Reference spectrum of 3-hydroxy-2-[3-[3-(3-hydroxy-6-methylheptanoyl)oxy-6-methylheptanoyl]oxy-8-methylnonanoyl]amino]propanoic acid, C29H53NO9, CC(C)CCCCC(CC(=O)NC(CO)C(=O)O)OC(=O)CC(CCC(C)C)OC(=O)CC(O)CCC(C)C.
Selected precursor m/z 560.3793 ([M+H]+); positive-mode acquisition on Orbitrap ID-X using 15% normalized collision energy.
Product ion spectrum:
125.0961; 9 C8H13O+ / 143.1068; 10 C8H15O2+ / 240.1596; 16 C13H22NO3+ / 244.1547; 7 C12H22NO4+ / 258.1700; 100 C13H24NO4+ / 276.1810; 17 C13H26NO5+ / 285.2061; 5 C16H29O4+ / 295.2272; 5 C18H31O3+ / 400.2698; 45 C21H38NO6+ / 418.2803; 35 C21H40NO7+ / 542.3684; 5 C29H52NO8+ / 560.3787; 13 C29H54NO9+
